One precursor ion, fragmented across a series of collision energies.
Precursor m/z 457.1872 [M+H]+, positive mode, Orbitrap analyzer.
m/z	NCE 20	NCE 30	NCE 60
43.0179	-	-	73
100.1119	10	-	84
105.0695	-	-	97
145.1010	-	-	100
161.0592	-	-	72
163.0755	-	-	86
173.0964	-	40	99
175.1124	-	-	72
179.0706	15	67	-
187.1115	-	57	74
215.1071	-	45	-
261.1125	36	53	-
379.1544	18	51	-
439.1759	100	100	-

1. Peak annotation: 439.1759 C25H27O7+; 379.1544 C23H23O5+; 261.1125 C15H17O4+; 215.1071 C14H15O2+; 187.1115 C13H15O+; 179.0706 C10H11O3+; 173.0964 C12H13O+; 163.0755 C10H11O2+
2. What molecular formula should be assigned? C25H28O8
3. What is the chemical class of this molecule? Dioxepanes / 1,4-dioxepanes
4. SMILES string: C=C1C2(C)CC3C4(C)OC(C5OC56C4=CC(=O)OC6(C)C)C3(C)C13C(=O)OC(C)C3(O)C2=O
